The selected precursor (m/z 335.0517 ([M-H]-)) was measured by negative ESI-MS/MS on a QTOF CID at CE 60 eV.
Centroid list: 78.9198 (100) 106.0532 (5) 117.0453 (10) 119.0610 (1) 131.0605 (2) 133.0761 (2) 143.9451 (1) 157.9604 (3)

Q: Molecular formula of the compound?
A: C14H17BrN4O
Q: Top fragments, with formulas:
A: 117.0453 C7H5N2-, 106.0532 C6H6N2-, 78.9198 Br-
Q: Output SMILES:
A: Cn1cc(Br)cc1C(=O)N1CCCCC1c1ncc[nH]1
Q: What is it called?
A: 1-(4-bromo-1-methyl-1H-pyrrole-2-carbonyl)-2-(1H-imidazol-2-yl)piperidine
